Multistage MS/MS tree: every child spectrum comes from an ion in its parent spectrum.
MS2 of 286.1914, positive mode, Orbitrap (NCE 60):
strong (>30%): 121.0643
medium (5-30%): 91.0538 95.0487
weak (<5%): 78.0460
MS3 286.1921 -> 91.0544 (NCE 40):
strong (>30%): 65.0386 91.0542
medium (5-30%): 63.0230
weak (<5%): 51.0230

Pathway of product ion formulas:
C17H24N3O+ -(C10H17N3O)-> C7H7+
1. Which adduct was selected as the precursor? [M+H]+
2. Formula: C17H23N3O
3. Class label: Benzylamines
4. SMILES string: COc1ccc(CN(CCN(C)C)c2ccccn2)cc1
5. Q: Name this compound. Mepyramine
